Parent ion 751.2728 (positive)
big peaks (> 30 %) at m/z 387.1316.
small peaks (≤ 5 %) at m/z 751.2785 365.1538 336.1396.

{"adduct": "[2M+Na]+", "formula": "C21H20N2O4", "instrument": "Bruker timsTOF Pro 2", "collision_energy": "stepped 20/40/60 eV", "ccs": "269.0"}
